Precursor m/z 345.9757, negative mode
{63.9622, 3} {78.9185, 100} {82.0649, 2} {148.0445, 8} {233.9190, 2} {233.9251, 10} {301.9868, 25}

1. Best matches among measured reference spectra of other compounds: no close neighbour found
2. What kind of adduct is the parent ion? [M-H]-
3. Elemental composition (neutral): C12H14BrNO4S
4. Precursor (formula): C12H13BrNO4S-
5. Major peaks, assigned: 301.9868 C11H13BrNO2S-, 233.9251 C6H5BrNO2S-, 78.9185 Br-
6. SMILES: O=C(O)c1ccc(S(=O)(=O)NC2CCCC2)c(Br)c1
7. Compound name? 3-bromo-4-(cyclopentylsulfamoyl)benzoic acid
8. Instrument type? Bruker timsTOF Pro 2
9. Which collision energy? 40 eV
10. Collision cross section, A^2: 170.6
